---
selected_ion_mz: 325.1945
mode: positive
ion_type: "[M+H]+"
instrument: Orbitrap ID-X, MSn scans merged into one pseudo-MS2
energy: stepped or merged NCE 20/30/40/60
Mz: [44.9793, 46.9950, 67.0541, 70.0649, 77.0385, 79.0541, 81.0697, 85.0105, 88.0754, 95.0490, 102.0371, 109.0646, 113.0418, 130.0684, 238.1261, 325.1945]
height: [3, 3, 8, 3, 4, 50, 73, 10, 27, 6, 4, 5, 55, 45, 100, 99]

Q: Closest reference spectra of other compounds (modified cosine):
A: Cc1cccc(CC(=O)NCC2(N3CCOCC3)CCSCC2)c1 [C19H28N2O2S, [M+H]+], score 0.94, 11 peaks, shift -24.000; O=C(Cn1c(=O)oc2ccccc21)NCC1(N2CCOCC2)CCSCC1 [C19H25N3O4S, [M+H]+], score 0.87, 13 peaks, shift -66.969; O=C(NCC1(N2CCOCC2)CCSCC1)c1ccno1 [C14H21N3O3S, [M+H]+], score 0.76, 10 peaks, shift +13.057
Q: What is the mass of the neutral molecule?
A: 324.1871
Q: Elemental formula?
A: C17H28N2O2S
Q: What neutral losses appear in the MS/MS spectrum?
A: C4H9NO (morpholine) to 238.1261
Q: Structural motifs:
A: amide, tertiary amine, thioether, morpholine
Q: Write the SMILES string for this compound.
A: O=C(NCC1(N2CCOCC2)CCSCC1)C1CC=CCC1
